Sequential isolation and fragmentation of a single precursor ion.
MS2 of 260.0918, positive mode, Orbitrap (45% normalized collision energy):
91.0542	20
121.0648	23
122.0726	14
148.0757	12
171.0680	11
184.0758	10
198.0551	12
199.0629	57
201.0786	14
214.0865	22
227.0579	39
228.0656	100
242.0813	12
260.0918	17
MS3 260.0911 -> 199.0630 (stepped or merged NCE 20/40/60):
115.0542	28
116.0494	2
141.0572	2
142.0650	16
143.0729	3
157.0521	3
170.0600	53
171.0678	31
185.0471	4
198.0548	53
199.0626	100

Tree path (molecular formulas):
C14H14NO4+ -(C2H5O2)-> C12H9NO2+
Adduct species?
[M+H]+
What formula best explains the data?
C14H13NO4
Tentative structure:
COc1ccc(C)cc1-n1cc(C(=O)O)ccc1=O
What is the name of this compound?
1-(2-methoxy-5-methylphenyl)-6-oxo-1,6-dihydropyridine-3-carboxylic acid
